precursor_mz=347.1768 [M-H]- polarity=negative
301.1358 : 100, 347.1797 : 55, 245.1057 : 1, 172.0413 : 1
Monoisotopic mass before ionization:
348.1849
Candidate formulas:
C14H26ClFN6O (0.0 ppm), C9H23F3N8O3 (-1.3 ppm), C19H25FN2O3 (-2.4 ppm), C19H28ClF3 (+2.6 ppm); 41 CHNOPSFCl formulas within 10 ppm
Q: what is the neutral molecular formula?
C19H25FN2O3
Main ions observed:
301.1358 C17H18FN2O2-
2D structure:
CCOC(=O)c1ccc(F)c(C)c1NC(=O)C1CCN(C2CC2)CC1
MS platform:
Bruker timsTOF Pro 2
CE:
20 eV
Collision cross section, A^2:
186.2
